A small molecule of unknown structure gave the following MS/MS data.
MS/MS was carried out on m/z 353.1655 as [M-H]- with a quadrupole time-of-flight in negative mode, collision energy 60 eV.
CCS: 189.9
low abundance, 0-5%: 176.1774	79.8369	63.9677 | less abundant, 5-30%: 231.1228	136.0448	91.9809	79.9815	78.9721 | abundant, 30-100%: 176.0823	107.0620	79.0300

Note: [M-H]- assumed; M = 353.1655 + 1.0073 = 354.1728 Da.
We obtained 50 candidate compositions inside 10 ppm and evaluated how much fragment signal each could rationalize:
C16H26N4O3S +0.6 ppm, 98%
C10H27N8O2PS +3.5 ppm, 98%
C17H27N2O4P +5.5 ppm, 92%
C22H27O2P -5.9 ppm, 92%
Coverage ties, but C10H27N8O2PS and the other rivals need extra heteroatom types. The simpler C16H26N4O3S is right (+0.6 ppm; RDBE 6).
Product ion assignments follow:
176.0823 C9H10N3O-, loss of C7H15NO2S
136.0448 C4H10NO2S-, loss of C12H15N3O
107.0620 C6H7N2-, loss of C10H18N2O3S
91.9809 CH2NO2S-, loss of C15H23N3O
79.9815 H2NO2S-, loss of C16H23N3O
79.0300 C4H3N2-, loss of C12H22N2O3S
78.9721 HNO2S-, loss of C16H24N3O
Proposed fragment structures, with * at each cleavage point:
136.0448 *N(*)S(=O)(=O)C(C)(C)C
107.0620 *c1cncnc1CC
79.0300 *c1cncnc1*
We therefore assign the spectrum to CCc1ncncc1C(=O)NC1CCN(S(=O)(=O)C(C)(C)C)CC1, a compound of formula C16H26N4O3S.
